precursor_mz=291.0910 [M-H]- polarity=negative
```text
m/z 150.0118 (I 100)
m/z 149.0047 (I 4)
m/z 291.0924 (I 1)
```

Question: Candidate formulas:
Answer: C12H20O6S (+0.7 ppm), C15H17ClN2O2 (+1.4 ppm), C10H20ClF3N2S (-1.7 ppm), C8H16N6O4S (+9.9 ppm); 43 CHNOPSFCl formulas within 10 ppm
Question: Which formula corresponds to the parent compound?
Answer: C15H17ClN2O2
Question: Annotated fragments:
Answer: 150.0118 C8H5ClN-; 149.0047 C8H4ClN-
Question: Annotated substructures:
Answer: amide, benzene ring, indole, morpholine, aryl chloride
Question: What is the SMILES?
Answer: c1ccc2c(Cl)c(C(=O)N3CCOC(C)(C)C3)[nH]c2c1
Question: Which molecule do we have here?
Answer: 3-chloro-2-(2,2-dimethylmorpholine-4-carbonyl)-1H-indole
Question: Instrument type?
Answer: Bruker timsTOF Pro 2
Question: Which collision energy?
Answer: 40 eV
Question: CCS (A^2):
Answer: 167.2
